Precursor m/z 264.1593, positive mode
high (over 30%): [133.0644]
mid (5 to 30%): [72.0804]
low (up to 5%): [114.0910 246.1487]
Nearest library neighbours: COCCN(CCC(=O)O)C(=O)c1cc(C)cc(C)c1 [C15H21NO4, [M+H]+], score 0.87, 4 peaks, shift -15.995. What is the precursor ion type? [M+H]+. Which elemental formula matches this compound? C15H21NO3. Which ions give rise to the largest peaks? 133.0644 C9H9O+; 72.0804 C4H10N+. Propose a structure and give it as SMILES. c1cc(C(=O)N(CCC(=O)O)C(C)C)ccc1CC. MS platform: Orbitrap ID-X. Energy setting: 20% (normalized).
